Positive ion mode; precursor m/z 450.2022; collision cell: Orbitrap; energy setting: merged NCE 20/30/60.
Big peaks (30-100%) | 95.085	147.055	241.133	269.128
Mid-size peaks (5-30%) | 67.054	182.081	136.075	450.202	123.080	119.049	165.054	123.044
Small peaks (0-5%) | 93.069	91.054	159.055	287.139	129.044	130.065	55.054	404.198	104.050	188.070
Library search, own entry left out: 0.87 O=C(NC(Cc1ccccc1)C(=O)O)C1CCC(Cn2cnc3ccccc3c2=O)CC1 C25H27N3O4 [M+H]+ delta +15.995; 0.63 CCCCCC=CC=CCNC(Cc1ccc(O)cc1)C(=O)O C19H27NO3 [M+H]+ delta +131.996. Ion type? [M+H]+. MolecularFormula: C25H27N3O5. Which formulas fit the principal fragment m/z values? 269.128 C16H17N2O2+; 241.133 C15H17N2O+; 182.081 C9H12NO3+; 147.055 C8H7N2O+; 136.075 C8H10NO+; 123.080 C8H11O+; 95.085 C7H11+; 67.054 C5H7+. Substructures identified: carboxylic acid, amide, phenol, benzene ring, pyrimidine. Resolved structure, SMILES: O=C(NC(Cc1ccc(O)cc1)C(=O)O)C1CCC(Cn2cnc3ccccc3c2=O)CC1.
